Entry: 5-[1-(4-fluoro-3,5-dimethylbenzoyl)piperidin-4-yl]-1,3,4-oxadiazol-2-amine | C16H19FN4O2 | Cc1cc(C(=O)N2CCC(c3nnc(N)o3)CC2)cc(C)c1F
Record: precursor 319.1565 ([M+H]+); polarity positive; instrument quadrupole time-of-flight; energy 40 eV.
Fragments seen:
strong (>30%): 123.061 [C8H8F+] 151.056 [C9H8FO+]
medium (5-30%): 103.055
weak (<5%): 77.039
